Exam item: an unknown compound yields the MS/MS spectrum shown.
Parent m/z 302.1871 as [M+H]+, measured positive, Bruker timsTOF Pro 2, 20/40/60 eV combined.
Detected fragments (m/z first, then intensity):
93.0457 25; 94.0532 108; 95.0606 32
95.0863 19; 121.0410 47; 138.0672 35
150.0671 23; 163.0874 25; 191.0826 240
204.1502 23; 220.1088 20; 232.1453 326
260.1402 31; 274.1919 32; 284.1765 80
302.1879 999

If [M+H]+ is correct, the neutral compound is 302.1871 - 1.0073 = 301.1798 Da.
Only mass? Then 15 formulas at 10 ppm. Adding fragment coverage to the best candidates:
C8H25FN7O2P +2.3 ppm, 87%
C17H23N3O2 +2.6 ppm, 100%
C15H28NO3P -2.8 ppm, 87%
C12H24ClN7 +5.5 ppm, 87%
C10H20FN9O +7.8 ppm, 100%
Rather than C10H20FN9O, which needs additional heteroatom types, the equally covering C17H23N3O2 is selected (+2.6 ppm, RDBE 8).
Peak-by-peak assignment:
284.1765 C17H22N3O+, loss of water (H2O)
274.1919 C16H24N3O+, loss of carbon monoxide (CO)
260.1402 C14H18N3O2+, loss of propene (C3H6)
232.1453 C13H18N3O+, loss of C4H6O
191.0826 C10H11N2O2+, loss of C7H13N
121.0410 C6H5N2O+, loss of C11H19NO
95.0606 C5H7N2+, loss of C12H17NO2
94.0532 C5H6N2+, loss of C12H18NO2
We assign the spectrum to N-[4-(2-cyclopropylpyrrolidine-1-carbonyl)pyridin-2-yl]-2-methylpropanamide, formula C17H23N3O2, SMILES CC(C)C(=O)Nc1cc(C(=O)N2CCCC2C2CC2)ccn1.
